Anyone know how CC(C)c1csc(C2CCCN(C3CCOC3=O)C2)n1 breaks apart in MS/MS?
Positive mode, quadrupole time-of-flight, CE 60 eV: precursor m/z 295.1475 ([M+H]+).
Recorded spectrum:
178.0691 338 C10H12NS+
166.0689 198 C9H12NS+
164.0536 240 C9H10NS+
154.0690 999 C8H12NS+
152.0533 146 C8H10NS+
141.0608 220 C7H11NS+
140.0530 206 C7H10NS+
139.0452 537 C7H9NS+
138.0378 538 C7H8NS+
128.0712 890 C6H10NO2+
128.0534 165 C6H10NS+
100.0763 450 C5H10NO+
100.0394 395 C4H6NO2+
96.0813 179 C6H10N+
85.0114 161
72.0817 519 C4H10N+
CCS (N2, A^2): 163.3
